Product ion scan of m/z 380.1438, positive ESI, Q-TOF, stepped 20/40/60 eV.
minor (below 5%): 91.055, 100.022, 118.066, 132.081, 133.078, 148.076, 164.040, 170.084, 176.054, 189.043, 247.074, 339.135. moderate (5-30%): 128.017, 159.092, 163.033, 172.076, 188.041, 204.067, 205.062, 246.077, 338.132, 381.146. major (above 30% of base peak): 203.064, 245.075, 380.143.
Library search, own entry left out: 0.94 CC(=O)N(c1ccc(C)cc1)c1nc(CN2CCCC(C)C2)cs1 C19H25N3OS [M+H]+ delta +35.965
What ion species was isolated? [M+H]+
Neutral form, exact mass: 379.1354
State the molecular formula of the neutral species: C21H21N3O2S
Best-matching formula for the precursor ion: C21H22N3O2S+
Detected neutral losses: C2H2O (ketene) to 338.132
What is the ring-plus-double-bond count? 13
Key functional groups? amide, aniline nitrogen, benzene ring, thiazole
Identity: N-{4-[(3,4-dihydro-2H-1,4-benzoxazin-4-yl)methyl]-1,3-thiazol-2-yl}-N-(4-methylphenyl)acetamide
Output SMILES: CC(=O)N(c1ccc(C)cc1)c1nc(CN2CCOc3ccccc32)cs1
